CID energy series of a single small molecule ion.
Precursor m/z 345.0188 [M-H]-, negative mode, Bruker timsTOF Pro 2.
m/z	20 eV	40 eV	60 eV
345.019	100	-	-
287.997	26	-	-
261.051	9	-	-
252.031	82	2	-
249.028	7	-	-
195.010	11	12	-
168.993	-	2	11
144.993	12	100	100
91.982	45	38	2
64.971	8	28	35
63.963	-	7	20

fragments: 287.997 C11H8F2NO2S2-; 252.031 C12H8F2NOS-; 91.982 CH2NO2S-; 64.971 HO2S-; 63.963 O2S-
formula: C13H12F2N2O3S2
smiles: CNS(=O)(=O)c1csc(C(=O)N(C)c2ccc(F)c(F)c2)c1
name: N-(3,4-difluorophenyl)-N-methyl-4-(methylsulfamoyl)thiophene-2-carboxamide
